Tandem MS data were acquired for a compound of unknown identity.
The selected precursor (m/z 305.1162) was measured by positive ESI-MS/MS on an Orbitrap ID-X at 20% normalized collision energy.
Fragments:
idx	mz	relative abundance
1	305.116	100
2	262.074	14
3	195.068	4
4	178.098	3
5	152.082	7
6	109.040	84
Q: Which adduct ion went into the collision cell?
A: [M+H]+
Q: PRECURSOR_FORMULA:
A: C15H18ClN4O+
Q: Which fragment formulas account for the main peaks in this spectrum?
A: 262.074 C13H13ClN3O+, 195.068 C10H12ClN2+, 178.098 C9H12N3O+, 152.082 C7H10N3O+, 109.040 C5H5N2O+
Q: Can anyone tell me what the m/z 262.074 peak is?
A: C13H13ClN3O+
Q: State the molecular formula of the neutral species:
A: C15H17ClN4O
Q: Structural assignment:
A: Cn1nccc1C(=O)N1CCN(c2ccc(Cl)cc2)CC1
